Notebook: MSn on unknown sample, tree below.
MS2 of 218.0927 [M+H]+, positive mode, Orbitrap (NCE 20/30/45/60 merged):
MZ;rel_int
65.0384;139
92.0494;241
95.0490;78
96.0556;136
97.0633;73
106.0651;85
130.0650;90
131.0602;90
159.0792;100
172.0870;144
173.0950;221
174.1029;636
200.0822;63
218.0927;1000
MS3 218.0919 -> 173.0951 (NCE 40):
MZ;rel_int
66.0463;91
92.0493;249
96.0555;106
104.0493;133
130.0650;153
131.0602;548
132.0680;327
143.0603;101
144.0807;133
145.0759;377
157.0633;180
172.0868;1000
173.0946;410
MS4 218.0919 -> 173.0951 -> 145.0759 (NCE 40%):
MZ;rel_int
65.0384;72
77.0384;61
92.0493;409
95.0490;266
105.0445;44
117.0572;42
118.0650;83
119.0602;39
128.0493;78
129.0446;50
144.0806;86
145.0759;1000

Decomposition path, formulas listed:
C11H12N3O2+ -(CHO2)-> C10H11N3+ -(CH2N)-> C9H9N2+
formula: C11H11N3O2
smiles: n1c(Nc2ccc(C(=O)O)cc2)ccn1C
